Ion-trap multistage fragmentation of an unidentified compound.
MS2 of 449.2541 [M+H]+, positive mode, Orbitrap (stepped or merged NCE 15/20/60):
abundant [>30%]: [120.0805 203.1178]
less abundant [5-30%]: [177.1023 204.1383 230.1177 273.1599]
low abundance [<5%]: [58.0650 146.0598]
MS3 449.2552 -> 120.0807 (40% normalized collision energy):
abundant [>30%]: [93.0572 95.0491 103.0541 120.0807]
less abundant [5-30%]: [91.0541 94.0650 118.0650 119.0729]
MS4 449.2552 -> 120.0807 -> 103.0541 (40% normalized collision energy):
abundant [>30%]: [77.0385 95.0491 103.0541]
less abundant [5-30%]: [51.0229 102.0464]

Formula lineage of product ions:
C26H33N4O3+ -(C18H23N3O3)-> C8H10N+ -(H3N)-> C8H7+
Neutral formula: C26H32N4O3. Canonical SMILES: c1cccc(C2CN(C(=O)NC(C)c3ccc(NC(=O)NC4CC4)cc3)C3CCOCC23)c1.
